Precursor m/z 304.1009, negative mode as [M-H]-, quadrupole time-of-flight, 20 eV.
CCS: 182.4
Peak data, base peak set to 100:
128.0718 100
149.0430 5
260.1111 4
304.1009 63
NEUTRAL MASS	305.1086
FORMULA	C16H19NO3S
NEUTRAL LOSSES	CO2 (carbon dioxide) to 260.1111
GROUPS	carboxylic acid; amide; thioether; benzene ring; piperidine
SMILES	c12ccccc1CCSC2C(=O)N1CCCC(C(=O)O)C1
